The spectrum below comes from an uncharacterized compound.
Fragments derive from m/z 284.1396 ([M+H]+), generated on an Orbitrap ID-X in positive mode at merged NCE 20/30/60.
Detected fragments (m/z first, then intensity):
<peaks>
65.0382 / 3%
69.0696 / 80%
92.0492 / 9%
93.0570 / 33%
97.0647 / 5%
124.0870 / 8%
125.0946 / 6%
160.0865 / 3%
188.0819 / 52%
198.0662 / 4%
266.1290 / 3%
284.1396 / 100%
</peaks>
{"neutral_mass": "283.1321", "precursor_ion": "C16H18N3O2+", "fragments": "188.0819 C10H10N3O+, 97.0647 C6H9O+, 93.0570 C6H7N+, 92.0492 C6H6N+, 69.0696 C5H9+", "formula": "C16H17N3O2", "rdbe": "10", "groups": "amide, benzene ring", "smiles": "O=C(Nc1ccc(Oc2cnccn2)cc1)C1CCCC1"}
